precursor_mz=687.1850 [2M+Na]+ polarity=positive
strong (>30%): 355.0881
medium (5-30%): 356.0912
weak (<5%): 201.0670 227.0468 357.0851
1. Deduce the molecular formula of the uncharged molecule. C12H20N4O3S2
2. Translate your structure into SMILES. Cc1csc(CNC(=O)NC2CCCN(S(C)(=O)=O)C2)n1
3. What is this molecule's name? 1-(1-methanesulfonylpiperidin-3-yl)-3-[(4-methyl-1,3-thiazol-2-yl)methyl]urea
4. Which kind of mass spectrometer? Bruker timsTOF Pro 2
5. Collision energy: stepped 20/40/60 eV
6. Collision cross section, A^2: 232.5
